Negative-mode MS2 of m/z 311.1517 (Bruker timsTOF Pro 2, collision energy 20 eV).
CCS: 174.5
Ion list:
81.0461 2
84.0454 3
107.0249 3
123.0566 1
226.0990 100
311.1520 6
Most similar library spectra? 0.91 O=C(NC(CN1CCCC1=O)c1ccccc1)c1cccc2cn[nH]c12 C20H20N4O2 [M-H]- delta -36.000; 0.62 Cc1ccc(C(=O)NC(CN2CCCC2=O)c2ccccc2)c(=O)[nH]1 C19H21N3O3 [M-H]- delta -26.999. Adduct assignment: [M-H]-. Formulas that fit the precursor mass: C17H20N4O2 (+1.1 ppm), C17H28OS2 (+2.6 ppm), C13H28O6S (-5.4 ppm); 31 CHNOPSFCl formulas within 10 ppm. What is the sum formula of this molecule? C17H20N4O2. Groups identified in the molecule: amide; lactam; benzene ring; pyrazole. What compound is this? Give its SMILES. C(C(=O)NC(CN1CCCC1=O)c1ccccc1)c1ccn[nH]1.
